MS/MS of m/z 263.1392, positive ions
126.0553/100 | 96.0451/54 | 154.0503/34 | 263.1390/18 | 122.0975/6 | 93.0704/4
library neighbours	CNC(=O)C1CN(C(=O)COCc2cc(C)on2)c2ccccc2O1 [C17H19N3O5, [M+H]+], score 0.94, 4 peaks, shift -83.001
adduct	[M+H-NH3]+
candidate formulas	C14H21N3O3 (+0.6 ppm), C12H23F2N3S (+1.4 ppm), C13H26ClNO3 (-5.9 ppm), C12H20F3N3O (+9.4 ppm); 11 CHNOPSFCl formulas within 10 ppm
formula	C14H21N3O3
precursor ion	C14H19N2O3+
groups	amide, primary amine
smiles	Cc1cc(COCC(=O)NC2CC(N)C23CCC3)no1
instrument	Bruker timsTOF Pro 2
collision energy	20 eV
ccs	157.1
